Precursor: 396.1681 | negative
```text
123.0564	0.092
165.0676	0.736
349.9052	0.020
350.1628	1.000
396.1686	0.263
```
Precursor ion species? [M+HCOO]-
What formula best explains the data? C19H21N5O2
Fragmentation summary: 350.1628 C19H20N5O2-, 165.0676 C8H9N2O2-, 123.0564 C6H7N2O-
What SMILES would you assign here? CC(=O)NCc1cc(OC2CCN(c3ccc(C#N)c(C)n3)C2)ccn1
Which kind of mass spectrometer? Bruker timsTOF Pro 2
CE: 20 eV
Collision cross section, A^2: 202.7
